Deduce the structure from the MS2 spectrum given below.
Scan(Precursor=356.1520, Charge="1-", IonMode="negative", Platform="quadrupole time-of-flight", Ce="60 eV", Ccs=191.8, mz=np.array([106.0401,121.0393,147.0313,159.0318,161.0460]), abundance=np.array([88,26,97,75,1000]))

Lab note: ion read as [M-H]-, so M = 356.1520 + 1.0073 = 357.1593 Da.
54 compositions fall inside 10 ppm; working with C18H20FN5O2 (-2.3 ppm; RDBE 11).
Reading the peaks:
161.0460 C7H5N4O-, loss of C11H14FNO
147.0313 C6H3N4O-, loss of C12H16FNO
106.0401 C5H4N3-, loss of C13H15FN2O2
Candidate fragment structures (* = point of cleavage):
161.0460 *CNc1ncnc2onc(C)c12
147.0313 *Nc1ncnc2onc(C)c12
The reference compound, Cc1noc2ncnc(NCC(c3ccc(F)cc3)N3CCOCC3)c12, has the formula C18H20FN5O2.
